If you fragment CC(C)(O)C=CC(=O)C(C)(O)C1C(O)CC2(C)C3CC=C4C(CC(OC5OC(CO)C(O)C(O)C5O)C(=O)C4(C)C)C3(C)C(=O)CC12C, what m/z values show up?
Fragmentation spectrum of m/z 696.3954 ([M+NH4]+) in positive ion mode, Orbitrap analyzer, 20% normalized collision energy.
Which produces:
#	m/z	Intensität [%]
1	111.0799	15
2	113.0593	12
3	139.0751	27
4	165.0902	6
5	241.1596	6
6	325.2160	6
7	343.2265	11
8	369.2038	6
9	387.2173	17
10	463.2846	17
11	481.2947	64
12	499.3051	100
